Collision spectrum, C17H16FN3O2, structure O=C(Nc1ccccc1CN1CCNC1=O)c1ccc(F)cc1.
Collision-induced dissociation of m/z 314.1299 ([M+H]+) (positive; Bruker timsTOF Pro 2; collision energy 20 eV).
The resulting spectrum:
<5%: 106.065, 174.103, 212.087
5-30%: 99.056, 123.025, 132.045, 296.121, 314.130
>30%: 228.083
CCS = 170.1
